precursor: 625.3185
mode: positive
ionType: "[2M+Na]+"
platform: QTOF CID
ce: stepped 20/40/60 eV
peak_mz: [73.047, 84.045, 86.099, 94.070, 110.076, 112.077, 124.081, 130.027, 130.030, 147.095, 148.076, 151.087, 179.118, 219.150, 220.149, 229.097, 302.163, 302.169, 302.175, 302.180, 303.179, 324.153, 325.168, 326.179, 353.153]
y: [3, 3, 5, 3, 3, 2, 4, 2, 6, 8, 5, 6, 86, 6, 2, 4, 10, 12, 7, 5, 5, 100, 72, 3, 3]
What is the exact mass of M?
301.1651
Ion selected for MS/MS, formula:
C28H38N14NaO2+
Major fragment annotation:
324.153 C14H19N7NaO+, 179.118 C10H15N2O+, 151.087 C8H11N2O+, 148.076 C9H10NO+
What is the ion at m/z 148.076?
C9H10NO+
MolecularFormula:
C14H19N7O
Q: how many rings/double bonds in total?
9
Substructures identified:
amide, piperidine
Can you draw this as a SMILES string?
O=C(NCC1CC1)C1CCCN(c2ccc3nnnn3n2)C1
